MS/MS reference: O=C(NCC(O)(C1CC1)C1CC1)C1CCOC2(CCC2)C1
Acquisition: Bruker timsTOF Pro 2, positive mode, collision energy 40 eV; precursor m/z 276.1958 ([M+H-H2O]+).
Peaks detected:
+++, over 30%: m/z 79.0551 [C6H7+]; 81.0706 [C6H9+]; 91.0551 [C7H7+]; 107.0864 [C8H11+]; 124.1125 [C8H14N+]
++, 5 to 30%: m/z 67.0550 [C5H7+]; 77.0393 [C6H5+]; 82.0659 [C5H8N+]; 94.0659 [C6H8N+]; 95.0730 [C6H9N+]; 105.0704 [C8H9+]; 109.0892 [C7H11N+]
